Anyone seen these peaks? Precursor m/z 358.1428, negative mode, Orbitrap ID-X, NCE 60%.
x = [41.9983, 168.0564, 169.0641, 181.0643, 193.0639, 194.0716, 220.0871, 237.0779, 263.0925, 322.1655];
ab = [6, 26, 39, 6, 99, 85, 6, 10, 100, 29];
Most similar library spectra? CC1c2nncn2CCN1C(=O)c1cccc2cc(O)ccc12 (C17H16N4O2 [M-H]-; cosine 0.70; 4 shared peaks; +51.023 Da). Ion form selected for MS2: [M+Cl]-. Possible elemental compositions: C17H25NO5 (+0.4 ppm), C14H26FNO6 (-3.1 ppm), C18H21N5O (-3.7 ppm), C18H26FNOS (+4.6 ppm); 12 CHNOPSFCl formulas within 5 ppm. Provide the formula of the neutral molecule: C18H21N5O. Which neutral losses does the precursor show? ClH (hydrogen chloride) to 322.1655. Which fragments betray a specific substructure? 41.9983 = cyanate. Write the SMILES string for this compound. CC(CN(C)C)NC(=O)c1cccc2[nH]c(-c3ccncc3)nc12.
